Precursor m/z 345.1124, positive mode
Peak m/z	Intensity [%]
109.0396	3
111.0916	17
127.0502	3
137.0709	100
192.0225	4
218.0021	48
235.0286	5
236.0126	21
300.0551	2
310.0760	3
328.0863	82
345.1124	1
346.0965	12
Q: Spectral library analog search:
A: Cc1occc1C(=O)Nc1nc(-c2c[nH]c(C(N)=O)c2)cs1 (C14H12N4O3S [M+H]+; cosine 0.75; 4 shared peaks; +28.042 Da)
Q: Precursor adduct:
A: [M+H]+
Q: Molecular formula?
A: C15H16N6O2S
Q: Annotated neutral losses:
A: H3N (ammonia) to 328.0863
Q: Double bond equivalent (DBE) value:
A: 11
Q: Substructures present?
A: amide; pyrazole; thiazole
Q: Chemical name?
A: N-[4-(5-carbamoyl-1H-pyrrol-3-yl)-1,3-thiazol-2-yl]-1-ethyl-3-methyl-1H-pyrazole-5-carboxamide
Q: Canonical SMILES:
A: c1(NC(=O)c2cc(C)nn2CC)nc(-c2c[nH]c(C(N)=O)c2)cs1
Q: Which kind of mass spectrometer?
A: Orbitrap ID-X
Q: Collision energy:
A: NCE 30
